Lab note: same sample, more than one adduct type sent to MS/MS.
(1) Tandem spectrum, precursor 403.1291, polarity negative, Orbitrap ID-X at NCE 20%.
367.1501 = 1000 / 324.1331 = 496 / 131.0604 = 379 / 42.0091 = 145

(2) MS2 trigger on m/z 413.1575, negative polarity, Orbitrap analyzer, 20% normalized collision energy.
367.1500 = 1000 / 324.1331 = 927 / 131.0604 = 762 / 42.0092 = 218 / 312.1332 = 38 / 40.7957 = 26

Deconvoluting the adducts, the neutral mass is 368.1597 from 403.1291 as [M+Cl]-, 368.1593 from 413.1575 as [M+HCOO]-.
- Predicted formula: C18H20N6O3
- Inferred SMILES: COCCOc1cc(C(=O)NCc2nnnn2-c2ccc(C)cc2)ccn1
